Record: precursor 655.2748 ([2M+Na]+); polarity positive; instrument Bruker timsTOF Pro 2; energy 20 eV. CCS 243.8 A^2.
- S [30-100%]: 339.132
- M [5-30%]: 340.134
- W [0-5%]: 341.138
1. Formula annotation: C17H20N2O4
2. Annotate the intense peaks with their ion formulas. 339.132 C17H20N2NaO4+
